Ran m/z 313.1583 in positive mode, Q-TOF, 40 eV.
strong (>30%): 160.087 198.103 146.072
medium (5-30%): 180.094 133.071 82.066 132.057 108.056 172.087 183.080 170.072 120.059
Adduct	[M+H]+
Neutral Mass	312.1499
Precursor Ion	C16H18FN6+
Fragments	198.103 C12H12N3+; 160.087 C9H10N3+; 146.072 C8H8N3+
Formula	C16H17FN6
Rdbe	11
Groups	aniline nitrogen, nitrile, pyridine, pyrrolidine, pyrimidine
Smiles	CN(CC1CC(F)CN1c1ccncn1)c1ccc(C#N)cn1
